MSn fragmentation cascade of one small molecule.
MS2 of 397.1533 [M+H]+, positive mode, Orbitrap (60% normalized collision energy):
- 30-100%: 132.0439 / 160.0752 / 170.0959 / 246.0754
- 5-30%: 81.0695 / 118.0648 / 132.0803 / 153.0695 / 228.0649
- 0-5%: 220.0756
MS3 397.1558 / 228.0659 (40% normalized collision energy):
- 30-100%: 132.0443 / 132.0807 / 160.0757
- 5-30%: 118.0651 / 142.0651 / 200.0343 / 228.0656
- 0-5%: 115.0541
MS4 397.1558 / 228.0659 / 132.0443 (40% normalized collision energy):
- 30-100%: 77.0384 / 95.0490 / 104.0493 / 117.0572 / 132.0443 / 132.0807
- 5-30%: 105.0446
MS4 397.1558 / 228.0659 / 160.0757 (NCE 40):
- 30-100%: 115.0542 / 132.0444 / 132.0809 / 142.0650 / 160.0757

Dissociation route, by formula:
C25H21N2O3+, minus C12H11N gives C13H10NO3+, minus C5H4O2 gives C8H6NO+
C25H21N2O3+, minus C12H11N gives C13H10NO3+, minus C3O2 gives C10H10NO+
FORMULA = C25H20N2O3
SMILES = C1CCn2c(=O)c(C(=O)Nc3ccccc3-c3ccccc3)c(O)c3cccc1c32
